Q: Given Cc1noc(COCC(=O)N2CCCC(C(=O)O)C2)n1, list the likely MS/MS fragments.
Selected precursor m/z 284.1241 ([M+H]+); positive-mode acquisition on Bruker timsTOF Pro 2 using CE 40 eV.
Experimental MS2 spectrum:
69.046:5[C3H5N2+] 82.066:4[C5H8N+] 84.082:28[C5H10N+] 94.066:46[C6H8N+] 96.082:6[C6H10N+] 97.041:100[C4H5N2O+] 99.045:9[C5H7O2+] 110.062:7[C6H8NO+] 112.077:12[C6H10NO+] 124.076:7[C7H10NO+] 127.051:65[C5H7N2O2+] 128.072:13[C6H10NO2+] 130.087:4[C6H12NO2+] 142.087:53[C7H12NO2+] 152.072:63[C8H10NO2+] 155.047:5[C6H7N2O3+]
Collision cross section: 160.1
